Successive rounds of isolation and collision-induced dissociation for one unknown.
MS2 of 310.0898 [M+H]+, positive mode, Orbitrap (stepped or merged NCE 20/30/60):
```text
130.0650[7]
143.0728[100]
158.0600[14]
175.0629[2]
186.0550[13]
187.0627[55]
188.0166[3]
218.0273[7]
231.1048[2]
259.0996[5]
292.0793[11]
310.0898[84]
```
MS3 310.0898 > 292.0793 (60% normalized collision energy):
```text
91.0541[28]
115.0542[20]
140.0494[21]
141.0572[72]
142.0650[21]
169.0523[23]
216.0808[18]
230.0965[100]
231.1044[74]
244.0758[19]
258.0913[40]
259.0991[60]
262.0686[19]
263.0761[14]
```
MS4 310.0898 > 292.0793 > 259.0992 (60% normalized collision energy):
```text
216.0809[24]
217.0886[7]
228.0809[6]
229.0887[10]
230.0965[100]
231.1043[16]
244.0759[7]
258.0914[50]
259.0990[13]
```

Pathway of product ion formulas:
C18H16NO2S+ -(H2O)-> C18H14NOS+ -(HS)-> C18H13NO+
FORMULA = C18H15NO2S
SMILES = C(=O)(O)c1cc2ccccc2nc1CSc1ccc(C)cc1
NAME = 2-{[(4-methylphenyl)sulfanyl]methyl}-3-quinolinecarboxylic acid
